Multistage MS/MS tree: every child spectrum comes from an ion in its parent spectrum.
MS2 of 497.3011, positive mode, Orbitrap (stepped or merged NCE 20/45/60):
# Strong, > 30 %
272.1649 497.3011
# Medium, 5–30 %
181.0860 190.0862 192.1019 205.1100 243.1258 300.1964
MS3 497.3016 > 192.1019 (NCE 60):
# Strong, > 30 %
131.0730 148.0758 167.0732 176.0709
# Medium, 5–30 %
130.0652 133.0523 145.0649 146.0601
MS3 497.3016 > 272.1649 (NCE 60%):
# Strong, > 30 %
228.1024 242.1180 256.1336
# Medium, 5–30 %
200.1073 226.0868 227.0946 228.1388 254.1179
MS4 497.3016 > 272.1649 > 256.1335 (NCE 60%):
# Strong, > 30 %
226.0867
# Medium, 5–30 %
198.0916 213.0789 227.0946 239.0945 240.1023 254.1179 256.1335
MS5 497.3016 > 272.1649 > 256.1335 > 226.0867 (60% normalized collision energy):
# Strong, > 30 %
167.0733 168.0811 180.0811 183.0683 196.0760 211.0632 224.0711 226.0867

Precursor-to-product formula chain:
C29H41N2O5+ -(C18H27NO3)-> C11H14NO2+
C29H41N2O5+ -(C12H19NO3)-> C17H22NO2+ -(CH4)-> C16H18NO2+ -(C2H6)-> C14H12NO2+
Question: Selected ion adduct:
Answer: [M+H]+
Question: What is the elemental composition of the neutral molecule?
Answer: C29H40N2O5
Question: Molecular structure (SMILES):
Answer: CCC1C[N+]2([O-])CCc3cc(OC)c(OC)cc3C2CC1CC1NCCc2cc(OC)c(OC)cc21
Question: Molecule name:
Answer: challenge-213
